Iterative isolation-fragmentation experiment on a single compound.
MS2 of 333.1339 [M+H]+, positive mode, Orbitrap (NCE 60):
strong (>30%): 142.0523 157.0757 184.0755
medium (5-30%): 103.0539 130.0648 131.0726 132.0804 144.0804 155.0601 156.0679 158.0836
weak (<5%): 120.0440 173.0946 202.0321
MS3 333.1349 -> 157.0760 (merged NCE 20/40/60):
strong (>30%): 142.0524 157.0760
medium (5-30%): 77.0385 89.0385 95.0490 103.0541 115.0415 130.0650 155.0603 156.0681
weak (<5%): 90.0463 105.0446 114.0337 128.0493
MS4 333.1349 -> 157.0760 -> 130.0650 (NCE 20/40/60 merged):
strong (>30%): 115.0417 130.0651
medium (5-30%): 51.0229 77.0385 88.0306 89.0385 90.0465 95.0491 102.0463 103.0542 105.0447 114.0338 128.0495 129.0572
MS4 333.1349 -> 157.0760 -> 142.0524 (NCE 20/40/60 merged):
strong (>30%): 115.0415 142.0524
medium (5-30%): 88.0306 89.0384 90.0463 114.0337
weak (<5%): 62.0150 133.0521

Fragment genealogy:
C19H17N4O2+ -(C9H8N2O2)-> C10H9N2+ -(CHN)-> C9H8N+
C19H17N4O2+ -(C9H8N2O2)-> C10H9N2+ -(CH3)-> C9H6N2+
Formula	C19H16N4O2
Smiles	Cn1cc(C=NNC(=O)COc2ccccc2C#N)c2ccccc21
